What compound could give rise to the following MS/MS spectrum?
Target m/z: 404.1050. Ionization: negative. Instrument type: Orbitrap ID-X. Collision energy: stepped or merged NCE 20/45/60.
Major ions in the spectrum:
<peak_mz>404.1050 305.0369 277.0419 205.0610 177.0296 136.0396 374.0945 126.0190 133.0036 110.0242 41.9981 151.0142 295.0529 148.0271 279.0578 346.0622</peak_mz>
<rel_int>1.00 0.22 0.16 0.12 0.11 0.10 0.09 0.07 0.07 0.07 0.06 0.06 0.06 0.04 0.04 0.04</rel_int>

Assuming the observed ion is [M-H]-, M is 404.1050 + 1.0073 = 405.1123 Da.
Candidates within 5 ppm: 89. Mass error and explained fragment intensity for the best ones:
C18H21ClN5O2P +0.3 ppm, 87%
C12H14F3N9O4 +0.5 ppm, 93%
C13H18F2N7O4P -0.8 ppm, 93%
C15H16FN9O2S -2.2 ppm, 82%
C19H17F2N3O5 -3.3 ppm, 97%
Fragment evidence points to C19H17F2N3O5; deviation -3.3 ppm, 12 rings plus double bonds.
Fragments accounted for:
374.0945 C18H14F2N3O4-, loss of formaldehyde (CH2O)
205.0610 C10H9N2O3-, loss of C9H7F2NO2
177.0296 C8H5N2O3-, loss of C11H11F2NO2
136.0396 C7H6NO2-, loss of C12H10F2N2O3
133.0036 C6HN2O2-, loss of C13H15F2NO3
Which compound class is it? Pyridinecarboxylic acids and derivatives
The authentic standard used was Cabotegravir, C19H17F2N3O5, SMILES CC1COC2Cn3cc(C(=O)NCc4ccc(F)cc4F)c(=O)c(O)c3C(=O)N12.
